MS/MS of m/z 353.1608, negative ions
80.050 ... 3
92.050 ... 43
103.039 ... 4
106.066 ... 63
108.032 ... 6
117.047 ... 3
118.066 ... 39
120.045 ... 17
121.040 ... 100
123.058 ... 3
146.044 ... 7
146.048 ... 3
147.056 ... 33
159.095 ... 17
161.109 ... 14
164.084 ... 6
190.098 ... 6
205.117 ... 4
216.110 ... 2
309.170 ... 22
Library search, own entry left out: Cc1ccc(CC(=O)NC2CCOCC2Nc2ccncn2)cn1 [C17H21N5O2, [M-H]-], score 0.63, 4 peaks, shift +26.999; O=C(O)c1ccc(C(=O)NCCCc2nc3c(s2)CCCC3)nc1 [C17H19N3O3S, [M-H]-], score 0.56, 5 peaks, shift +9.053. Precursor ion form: [M-H]-. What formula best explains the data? C19H22N4O3. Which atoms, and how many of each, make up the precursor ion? C19H21N4O3-. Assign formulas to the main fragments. 309.170 C18H21N4O-, 161.109 C10H13N2-, 147.056 C8H7N2O-, 121.040 C6H5N2O-, 120.045 C7H6NO-, 118.066 C8H8N-, 106.066 C7H8N-, 92.050 C6H6N-. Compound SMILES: O=C(O)c1ccc(C(=O)NCCN2CCN(c3ccccc3)CC2)nc1. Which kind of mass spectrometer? Bruker timsTOF Pro 2. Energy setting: 40 eV. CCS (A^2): 226.2.
